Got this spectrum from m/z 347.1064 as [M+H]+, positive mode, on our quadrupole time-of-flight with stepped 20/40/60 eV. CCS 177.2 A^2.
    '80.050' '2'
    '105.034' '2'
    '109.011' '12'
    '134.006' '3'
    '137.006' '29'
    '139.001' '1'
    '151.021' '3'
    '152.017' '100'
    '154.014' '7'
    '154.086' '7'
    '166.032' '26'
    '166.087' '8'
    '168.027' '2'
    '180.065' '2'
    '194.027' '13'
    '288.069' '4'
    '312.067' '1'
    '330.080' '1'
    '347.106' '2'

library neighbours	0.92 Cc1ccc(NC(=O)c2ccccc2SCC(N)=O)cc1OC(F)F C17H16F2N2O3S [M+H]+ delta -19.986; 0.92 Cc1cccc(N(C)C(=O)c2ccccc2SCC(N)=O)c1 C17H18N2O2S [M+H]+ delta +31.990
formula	C17H18N2O4S
diagnostic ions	105.034 = benzoyl
rdbe	10
groups	amide; methoxy; thioether; benzene ring
smiles	COc1cc(NC(=O)c2ccccc2SCC(N)=O)cc(OC)c1
name	2-[(carbamoylmethyl)sulfanyl]-N-(3,5-dimethoxyphenyl)benzamide
